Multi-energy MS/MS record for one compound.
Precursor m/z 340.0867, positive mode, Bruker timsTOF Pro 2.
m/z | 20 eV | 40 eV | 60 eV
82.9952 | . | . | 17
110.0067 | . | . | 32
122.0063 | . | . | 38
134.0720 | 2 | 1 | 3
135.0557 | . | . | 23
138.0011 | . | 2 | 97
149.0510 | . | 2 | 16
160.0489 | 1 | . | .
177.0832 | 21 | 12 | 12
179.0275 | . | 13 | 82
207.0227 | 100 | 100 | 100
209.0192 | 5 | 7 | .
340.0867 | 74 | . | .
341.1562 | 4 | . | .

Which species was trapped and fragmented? [M+H]+. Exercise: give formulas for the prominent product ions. 207.0227 C9H7N2O2S+, 179.0275 C8H7N2OS+. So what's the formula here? C16H13N5O2S. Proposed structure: Cc1c(C(=O)Nc2nc3ccccc3[nH]2)sc2ncn(C)c(=O)c12.
